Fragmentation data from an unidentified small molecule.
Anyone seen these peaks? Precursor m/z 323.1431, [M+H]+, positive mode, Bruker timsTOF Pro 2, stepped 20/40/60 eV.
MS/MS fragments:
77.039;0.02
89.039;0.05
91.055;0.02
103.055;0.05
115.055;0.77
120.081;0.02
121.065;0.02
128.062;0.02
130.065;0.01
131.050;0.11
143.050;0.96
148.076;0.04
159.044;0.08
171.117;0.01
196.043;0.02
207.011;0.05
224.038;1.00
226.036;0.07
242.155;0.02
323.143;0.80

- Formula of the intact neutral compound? C16H22N2O3S
- Groups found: amide; sulfonamide; benzene ring
- Give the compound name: N-ethyl-N-(2-methylprop-2-en-1-yl)-7-sulfamoyl-2,3-dihydro-1H-indene-5-carboxamide
- SMILES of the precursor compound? O=C(c1cc2c(c(S(N)(=O)=O)c1)CCC2)N(CC)CC(=C)C
